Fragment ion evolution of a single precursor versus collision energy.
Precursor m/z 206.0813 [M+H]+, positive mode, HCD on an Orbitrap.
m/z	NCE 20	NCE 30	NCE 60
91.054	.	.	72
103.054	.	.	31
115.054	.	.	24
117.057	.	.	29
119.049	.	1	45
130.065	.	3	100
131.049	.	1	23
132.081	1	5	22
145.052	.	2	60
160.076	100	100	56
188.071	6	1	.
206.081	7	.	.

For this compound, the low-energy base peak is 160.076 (C10H10NO+) and the high-energy base peak is 130.065 (C9H8N+).
Formula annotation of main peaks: 160.076 C10H10NO+; 145.052 C9H7NO+; 132.081 C9H10N+; 131.049 C9H7O+; 130.065 C9H8N+; 119.049 C8H7O+; 117.057 C8H7N+; 115.054 C9H7+. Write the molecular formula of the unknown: C11H11NO3. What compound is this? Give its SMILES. c1ccc2c(c1)C(=O)N(CC(=O)O)CC2.
